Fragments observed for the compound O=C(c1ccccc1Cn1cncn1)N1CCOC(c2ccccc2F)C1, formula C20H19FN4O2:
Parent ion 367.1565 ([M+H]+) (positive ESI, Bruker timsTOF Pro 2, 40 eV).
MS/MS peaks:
Ion m/z,Height,Ion
186.067,1.00,C10H8N3O+
160.076,0.49,C10H10NO+
298.124,0.48,C18H17FNO2+
119.050,0.44,C8H7O+
159.056,0.33,
132.045,0.21,C8H6NO+
91.055,0.17,C7H7+
227.087,0.04,
164.087,0.03,C10H11FN+
109.046,0.02,C7H6F+
104.050,0.02,C7H6N+
Collision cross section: 186.1
